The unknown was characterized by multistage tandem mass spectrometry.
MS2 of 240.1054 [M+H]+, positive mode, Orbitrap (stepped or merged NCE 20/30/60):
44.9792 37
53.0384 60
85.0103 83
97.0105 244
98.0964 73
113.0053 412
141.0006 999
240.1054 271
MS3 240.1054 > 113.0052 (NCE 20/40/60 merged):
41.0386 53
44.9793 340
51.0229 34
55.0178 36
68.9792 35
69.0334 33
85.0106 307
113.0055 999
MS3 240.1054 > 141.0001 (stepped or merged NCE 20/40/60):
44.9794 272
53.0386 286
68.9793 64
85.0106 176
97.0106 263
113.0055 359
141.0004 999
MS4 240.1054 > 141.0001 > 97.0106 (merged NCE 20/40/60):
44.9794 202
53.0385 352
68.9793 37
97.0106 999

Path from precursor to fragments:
C12H18NO2S+ -(C7H13NO)-> C5H5OS+
C12H18NO2S+ -(C6H13N)-> C6H5O2S+ -(CO2)-> C5H5S+
{"formula": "C12H17NO2S", "smiles": "CC1CCCCN1Cc1ccc(C(=O)O)s1"}
